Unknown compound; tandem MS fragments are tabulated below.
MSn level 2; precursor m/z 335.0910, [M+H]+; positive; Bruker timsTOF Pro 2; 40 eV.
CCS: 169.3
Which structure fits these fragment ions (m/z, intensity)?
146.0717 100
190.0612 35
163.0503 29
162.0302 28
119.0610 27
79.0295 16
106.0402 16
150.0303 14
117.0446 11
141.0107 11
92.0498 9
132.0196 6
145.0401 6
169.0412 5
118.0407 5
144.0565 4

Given [M+H]+, one obtains M = 335.0910 - 1.0073 = 334.0837 Da.
99 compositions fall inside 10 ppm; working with C15H15ClN4O3 (+1.4 ppm; RDBE 10).
Sub-formulas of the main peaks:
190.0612 C9H8N3O2+, loss of C6H8ClNO
163.0503 C8H7N2O2+, loss of C7H9ClN2O
162.0302 C7H4N3O2+, loss of C8H12ClNO
146.0717 C8H8N3+, loss of C7H8ClNO3
79.0295 C4H3N2+, loss of C11H13ClN2O3
Suggested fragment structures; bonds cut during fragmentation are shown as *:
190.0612 *C(=O)c1nccnc1C(=O)NCC(*)C
162.0302 *CNC(=O)c1nccnc1C(*)=O
79.0295 *c1nccnc1*
It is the C15H15ClN4O3 compound drawn as CC(CNC(=O)c1nccnc1C(N)=O)Oc1ccc(Cl)cc1.
